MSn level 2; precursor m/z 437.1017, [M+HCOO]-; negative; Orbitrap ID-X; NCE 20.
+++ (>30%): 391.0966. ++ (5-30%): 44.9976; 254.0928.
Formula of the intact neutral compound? C21H17ClN4O2
Calculated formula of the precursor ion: C22H18ClN4O4-
Annotated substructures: amide; benzene ring; indole; pyrrolidine; aryl chloride
What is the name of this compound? 4-{2-[3-(3-CHLOROPHENYL)-1,2,4-OXADIAZOL-5-YL]PYRROLIDINE-1-CARBONYL}-1H-INDOLE
Structure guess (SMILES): O=C(c1cccc2[nH]ccc12)N1CCCC1c1nc(-c2cccc(Cl)c2)no1
